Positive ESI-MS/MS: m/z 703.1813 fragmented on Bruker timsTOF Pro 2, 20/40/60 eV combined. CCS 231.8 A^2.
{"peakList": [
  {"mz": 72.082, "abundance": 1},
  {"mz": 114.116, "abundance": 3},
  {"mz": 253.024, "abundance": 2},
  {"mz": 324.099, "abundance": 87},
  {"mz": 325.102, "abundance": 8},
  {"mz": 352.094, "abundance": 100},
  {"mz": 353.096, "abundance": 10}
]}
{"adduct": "[2M+H]+", "neutral_mass": "351.0864", "formula": "C13H16F3N3O3S", "smiles": "CCCC1C(=O)NCCN1S(=O)(=O)c1ccc(C(F)(F)F)nc1"}
